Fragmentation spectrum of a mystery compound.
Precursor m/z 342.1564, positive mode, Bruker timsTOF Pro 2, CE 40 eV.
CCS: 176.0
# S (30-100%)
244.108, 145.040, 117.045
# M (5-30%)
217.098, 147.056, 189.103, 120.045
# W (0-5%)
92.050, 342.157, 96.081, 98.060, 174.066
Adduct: [M+H]+. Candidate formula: C17H19N5O3. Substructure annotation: amide, alcohol, pyridine, piperidine, imidazole. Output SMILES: Cc1noc(CC2(O)CCCN(C(=O)c3ccc4cncn4c3)C2)n1.
